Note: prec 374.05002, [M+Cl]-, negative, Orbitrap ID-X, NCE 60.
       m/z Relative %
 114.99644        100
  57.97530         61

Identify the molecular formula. C13H14FN5O3S
What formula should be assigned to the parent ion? C13H14ClFN5O3S-
Label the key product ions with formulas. 57.97530 CNS-
Suggested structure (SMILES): CNC(=O)NC(=O)CSc1nnc(CNc2ccc(F)cc2)o1
